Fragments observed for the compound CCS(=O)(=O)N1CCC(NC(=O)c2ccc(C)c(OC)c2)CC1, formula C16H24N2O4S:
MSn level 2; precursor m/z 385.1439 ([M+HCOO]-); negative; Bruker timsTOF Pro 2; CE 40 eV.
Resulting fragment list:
    339.139:7 C16H23N2O4S-
    247.145:100 C14H19N2O2-
    218.117:13 C13H16NO2-
    163.077:5 C10H11O2-
